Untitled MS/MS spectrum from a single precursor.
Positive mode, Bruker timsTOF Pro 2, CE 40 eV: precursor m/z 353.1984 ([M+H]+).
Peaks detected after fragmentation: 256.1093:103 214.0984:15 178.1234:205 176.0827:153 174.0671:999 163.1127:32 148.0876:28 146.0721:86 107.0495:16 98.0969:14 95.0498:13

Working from [M+H]+: M = 353.1984 - 1.0073 = 352.1911 Da.
Formula: C20H24N4O2, +3.4 ppm, RDBE 11 (one of 37 candidates at 10 ppm).
Assign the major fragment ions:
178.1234 C11H16NO+, loss of C9H9N3O
176.0827 C9H10N3O+, loss of C11H15NO
174.0671 C9H8N3O+, loss of C11H17NO
163.1127 C11H15O+, loss of C9H10N4O
146.0721 C8H8N3+, loss of C12H17NO2
Portions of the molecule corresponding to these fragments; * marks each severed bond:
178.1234 *N1CCC(C)CC1c1ccc(C)o1
176.0827 *C(=O)c1cnc2c(c1)c(C)nn2C
174.0671 *C(=O)c1cnc2c(c1)c(C)nn2C
163.1127 *CCC(C)CC(*)c1ccc(C)o1
Assigned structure Cc1ccc(C2CC(C)CCN2C(=O)c2cnc3c(c2)c(C)nn3C)o1; molecular formula C20H24N4O2.
A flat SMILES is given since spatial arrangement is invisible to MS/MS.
